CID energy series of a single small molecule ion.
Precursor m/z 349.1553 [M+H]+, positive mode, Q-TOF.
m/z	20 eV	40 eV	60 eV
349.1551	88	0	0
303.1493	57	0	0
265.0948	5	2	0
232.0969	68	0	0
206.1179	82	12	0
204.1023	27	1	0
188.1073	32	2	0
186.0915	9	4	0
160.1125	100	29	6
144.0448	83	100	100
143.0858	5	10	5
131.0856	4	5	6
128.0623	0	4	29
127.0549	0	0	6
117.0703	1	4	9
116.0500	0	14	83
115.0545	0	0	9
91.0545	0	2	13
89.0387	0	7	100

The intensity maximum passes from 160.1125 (C11H14N+) at low energy to 89.0387 (C7H5+) at high energy.
Question: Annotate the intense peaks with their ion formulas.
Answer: 303.1493 C20H19N2O+; 232.0969 C13H14NO3+; 206.1179 C12H16NO2+; 204.1023 C12H14NO2+; 188.1073 C12H14NO+; 160.1125 C11H14N+; 144.0448 C9H6NO+; 128.0623 C10H8+
Question: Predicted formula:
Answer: C21H20N2O3
Question: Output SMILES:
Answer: O=C(c1cc2ccccc2[nH]1)N1CCC(C(=O)O)(c2ccccc2)CC1
